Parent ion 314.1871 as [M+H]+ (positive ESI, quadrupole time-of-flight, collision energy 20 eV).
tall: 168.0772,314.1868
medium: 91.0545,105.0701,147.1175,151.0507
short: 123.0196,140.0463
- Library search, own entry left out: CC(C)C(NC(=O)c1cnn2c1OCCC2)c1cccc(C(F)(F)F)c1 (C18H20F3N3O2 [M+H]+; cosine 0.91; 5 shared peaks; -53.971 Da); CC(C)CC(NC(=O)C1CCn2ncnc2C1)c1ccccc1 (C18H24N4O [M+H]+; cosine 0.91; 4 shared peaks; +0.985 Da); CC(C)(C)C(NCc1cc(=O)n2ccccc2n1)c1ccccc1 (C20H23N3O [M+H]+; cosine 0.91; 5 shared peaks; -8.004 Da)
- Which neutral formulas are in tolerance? C18H23N3O2 (+2.5 ppm), C12H25F2N3O4 (-4.8 ppm), C13H29FNO4P (-6.4 ppm); 25 CHNOPSFCl formulas within 10 ppm
- What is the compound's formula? C18H23N3O2
- What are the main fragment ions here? 168.0772 C7H10N3O2+, 151.0507 C7H7N2O2+, 147.1175 C11H15+, 105.0701 C8H9+, 91.0545 C7H7+
- Fingerprint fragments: 91.0545 = benzyl/tropylium
- Structure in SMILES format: CC(C)CC(NC(=O)c1cnn2c1OCCC2)c1ccccc1
